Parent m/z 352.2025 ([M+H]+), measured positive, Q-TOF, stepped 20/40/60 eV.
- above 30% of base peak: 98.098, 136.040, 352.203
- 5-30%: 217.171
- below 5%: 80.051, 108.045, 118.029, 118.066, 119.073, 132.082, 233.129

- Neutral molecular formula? C21H25N3O2
- Structural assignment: Cc1cc(=O)[nH]cc1C(=O)N1CCC(CN2CCc3ccccc32)CC1
- Compound: 5-{4-[(2,3-dihydro-1H-indol-1-yl)methyl]piperidine-1-carbonyl}-4-methyl-1,2-dihydropyridin-2-one
